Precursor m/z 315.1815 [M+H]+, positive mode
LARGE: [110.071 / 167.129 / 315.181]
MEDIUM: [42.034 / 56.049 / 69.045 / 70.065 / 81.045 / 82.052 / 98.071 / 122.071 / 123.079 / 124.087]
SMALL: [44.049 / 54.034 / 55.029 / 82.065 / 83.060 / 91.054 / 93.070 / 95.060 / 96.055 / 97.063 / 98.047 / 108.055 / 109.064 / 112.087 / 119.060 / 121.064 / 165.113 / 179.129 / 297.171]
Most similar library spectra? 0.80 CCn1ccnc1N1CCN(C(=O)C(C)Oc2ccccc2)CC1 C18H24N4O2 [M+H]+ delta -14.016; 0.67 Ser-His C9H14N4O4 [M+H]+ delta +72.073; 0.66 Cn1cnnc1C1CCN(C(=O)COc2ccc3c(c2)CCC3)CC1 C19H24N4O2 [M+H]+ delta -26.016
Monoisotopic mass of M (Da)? 314.1743
Formula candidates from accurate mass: C17H22N4O2 (-0.2 ppm), C13H27FO7 (+0.5 ppm), C8H24FN8O2P (-0.5 ppm), C9H24ClFN8O (-1.1 ppm); 16 CHNOPSFCl formulas within 5 ppm
Top-ranked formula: C17H22N4O2
2D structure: C1CN(c2nccn2C)CCN1C(=O)COc1ccc(C)cc1
MS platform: Orbitrap ID-X, MSn scans merged into one pseudo-MS2
CE: stepped or merged NCE 20/40/45/60
